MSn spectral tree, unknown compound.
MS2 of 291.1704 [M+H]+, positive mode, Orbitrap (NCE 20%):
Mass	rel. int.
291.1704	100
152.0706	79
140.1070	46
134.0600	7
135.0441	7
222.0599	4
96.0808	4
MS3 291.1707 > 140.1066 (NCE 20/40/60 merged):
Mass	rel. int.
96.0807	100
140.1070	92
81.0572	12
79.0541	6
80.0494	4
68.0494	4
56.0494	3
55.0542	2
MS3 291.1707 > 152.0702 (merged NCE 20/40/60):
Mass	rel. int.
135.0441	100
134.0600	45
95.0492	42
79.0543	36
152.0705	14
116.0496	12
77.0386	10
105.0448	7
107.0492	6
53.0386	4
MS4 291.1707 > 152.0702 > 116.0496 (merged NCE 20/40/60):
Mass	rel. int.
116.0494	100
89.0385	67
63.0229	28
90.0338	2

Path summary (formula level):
C16H23N2O3+ -(C8H9NO2)-> C8H14NO+
C16H23N2O3+ -(C8H13NO)-> C8H10NO2+ -(H4O2)-> C8H6N+
formula: C16H22N2O3
smiles: O=C(CCC1CCCNC1)NCc1ccccc1C(=O)O
